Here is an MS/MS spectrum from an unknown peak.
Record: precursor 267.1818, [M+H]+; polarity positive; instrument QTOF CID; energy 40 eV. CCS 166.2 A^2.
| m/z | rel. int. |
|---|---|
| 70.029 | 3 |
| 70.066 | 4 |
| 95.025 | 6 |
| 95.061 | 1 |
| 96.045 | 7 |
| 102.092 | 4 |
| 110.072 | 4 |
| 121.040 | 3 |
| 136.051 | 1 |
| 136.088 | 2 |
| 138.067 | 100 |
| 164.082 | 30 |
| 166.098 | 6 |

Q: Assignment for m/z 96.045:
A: C5H6NO+
Q: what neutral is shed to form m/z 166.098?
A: C5H11NO
Q: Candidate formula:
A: C13H22N4O2
Q: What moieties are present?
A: methoxy; tertiary amine; aniline nitrogen; piperazine; pyrimidine
Q: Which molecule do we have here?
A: 4-ethoxy-2-[4-(2-methoxyethyl)piperazin-1-yl]pyrimidine
Q: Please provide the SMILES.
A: c1(OCC)ccnc(N2CCN(CCOC)CC2)n1
